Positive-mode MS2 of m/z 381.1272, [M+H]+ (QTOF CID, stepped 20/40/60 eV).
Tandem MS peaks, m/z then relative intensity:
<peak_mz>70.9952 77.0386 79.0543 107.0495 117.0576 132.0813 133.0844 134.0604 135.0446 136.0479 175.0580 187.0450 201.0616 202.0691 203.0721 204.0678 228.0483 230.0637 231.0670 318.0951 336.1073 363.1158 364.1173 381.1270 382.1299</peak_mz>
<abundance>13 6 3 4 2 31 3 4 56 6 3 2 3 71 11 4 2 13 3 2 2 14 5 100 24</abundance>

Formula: C21H20N2O3S
Smiles: Cc1ccc(-c2nc(CC(=O)NCc3cccc(C(=O)O)c3)cs2)c(C)c1
Name: 3-({2-[2-(2,4-dimethylphenyl)-1,3-thiazol-4-yl]acetamido}methyl)benzoic acid
